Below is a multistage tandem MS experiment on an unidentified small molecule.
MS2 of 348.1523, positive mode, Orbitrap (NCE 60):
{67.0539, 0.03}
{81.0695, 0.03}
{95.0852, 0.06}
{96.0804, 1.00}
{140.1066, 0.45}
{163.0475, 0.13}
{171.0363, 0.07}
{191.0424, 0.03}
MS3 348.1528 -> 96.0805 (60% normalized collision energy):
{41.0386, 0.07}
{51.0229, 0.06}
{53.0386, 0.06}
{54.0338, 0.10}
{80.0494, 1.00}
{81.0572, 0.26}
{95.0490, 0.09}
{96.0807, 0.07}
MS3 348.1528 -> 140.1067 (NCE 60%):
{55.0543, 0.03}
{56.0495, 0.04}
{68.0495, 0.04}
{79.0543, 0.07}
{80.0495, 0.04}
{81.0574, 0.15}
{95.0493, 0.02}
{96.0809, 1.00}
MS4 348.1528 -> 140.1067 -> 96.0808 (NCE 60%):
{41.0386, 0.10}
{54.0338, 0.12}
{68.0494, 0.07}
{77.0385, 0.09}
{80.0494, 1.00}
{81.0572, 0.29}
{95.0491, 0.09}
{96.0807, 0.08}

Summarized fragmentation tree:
C15H21F3N3O3+ -(C9H11F3N2O3)-> C6H10N+
C15H21F3N3O3+ -(C7H7F3N2O2)-> C8H14NO+ -(C2H4O)-> C6H10N+
Q: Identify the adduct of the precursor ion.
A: [M+H]+
Q: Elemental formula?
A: C15H20F3N3O3
Q: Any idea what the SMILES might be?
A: Cn1nc(C(F)(F)F)cc1CC(=O)N1CCCC(CCC(=O)O)C1
